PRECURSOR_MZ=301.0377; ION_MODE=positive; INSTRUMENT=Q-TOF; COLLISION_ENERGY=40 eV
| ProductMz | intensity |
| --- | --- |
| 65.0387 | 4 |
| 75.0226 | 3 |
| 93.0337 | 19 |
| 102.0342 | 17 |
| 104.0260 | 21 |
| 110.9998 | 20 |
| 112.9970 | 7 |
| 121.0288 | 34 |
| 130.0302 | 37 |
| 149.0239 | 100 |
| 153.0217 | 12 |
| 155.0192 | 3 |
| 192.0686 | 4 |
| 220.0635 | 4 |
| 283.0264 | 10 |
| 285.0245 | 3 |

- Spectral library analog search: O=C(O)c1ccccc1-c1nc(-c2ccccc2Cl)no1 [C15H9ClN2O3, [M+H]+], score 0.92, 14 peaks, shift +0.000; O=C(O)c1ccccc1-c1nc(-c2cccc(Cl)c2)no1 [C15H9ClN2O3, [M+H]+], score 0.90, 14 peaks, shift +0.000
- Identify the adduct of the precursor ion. [M+H]+
- Which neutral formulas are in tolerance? C15H9ClN2O3 (+0.8 ppm), C13H13FO3S2 (+4.7 ppm), C10H9ClF4N2O2 (+5.2 ppm); 70 CHNOPSFCl formulas within 10 ppm
- Provide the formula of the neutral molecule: C15H9ClN2O3
- Note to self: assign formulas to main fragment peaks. 283.0264 C15H8ClN2O2+, 220.0635 C14H8N2O+, 192.0686 C13H8N2+, 153.0217 C7H6ClN2+, 130.0302 C8H4NO+, 121.0288 C7H5O2+, 110.9998 C6H4Cl+, 93.0337 C6H5O+
- Which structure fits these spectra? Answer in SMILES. O=C(O)c1ccccc1-c1nc(-c2ccc(Cl)cc2)no1
